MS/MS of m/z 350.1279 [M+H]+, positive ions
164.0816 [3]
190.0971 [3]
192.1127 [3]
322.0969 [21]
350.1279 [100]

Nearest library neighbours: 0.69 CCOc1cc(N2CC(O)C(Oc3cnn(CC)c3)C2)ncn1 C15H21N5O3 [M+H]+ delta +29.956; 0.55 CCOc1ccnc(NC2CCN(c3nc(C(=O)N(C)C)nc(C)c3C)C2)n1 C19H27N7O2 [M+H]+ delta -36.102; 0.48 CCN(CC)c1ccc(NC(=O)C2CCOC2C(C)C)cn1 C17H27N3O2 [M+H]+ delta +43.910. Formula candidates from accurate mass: C15H19N5O3S (-0.7 ppm), C15H25ClNO4P (-1.0 ppm), C10H26Cl2N5O2P (+1.5 ppm), C16H20N3O4P (+4.2 ppm), C15H22ClF2N3S (+4.4 ppm); 39 CHNOPSFCl formulas within 5 ppm. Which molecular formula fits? C15H19N5O3S. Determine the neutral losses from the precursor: C2H4 (ethylene) to 322.0969. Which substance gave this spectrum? N-[1-(3-ETHOXYPYRAZIN-2-YL)PYRROLIDIN-3-YL]PYRIDINE-3-SULFONAMIDE. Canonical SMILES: CCOc1nccnc1N1CCC(NS(=O)(=O)c2cccnc2)C1. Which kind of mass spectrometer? Orbitrap ID-X. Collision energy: NCE 20%.
